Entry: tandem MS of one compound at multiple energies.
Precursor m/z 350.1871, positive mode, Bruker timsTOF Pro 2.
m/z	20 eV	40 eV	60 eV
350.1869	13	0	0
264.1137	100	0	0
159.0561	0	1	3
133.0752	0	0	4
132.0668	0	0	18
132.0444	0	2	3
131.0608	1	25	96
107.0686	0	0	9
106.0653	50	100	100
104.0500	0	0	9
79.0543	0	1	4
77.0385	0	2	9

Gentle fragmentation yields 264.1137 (C16H14N3O+) as the main ion, while stronger fragmentation makes 106.0653 (C7H8N+) the main ion.
Q: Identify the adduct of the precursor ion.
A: [M+H]+
Q: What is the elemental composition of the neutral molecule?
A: C21H23N3O2
Q: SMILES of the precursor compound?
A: O=C(Cc1c[nH]c2ncccc12)Nc1ccc(COC2CCCC2)cc1
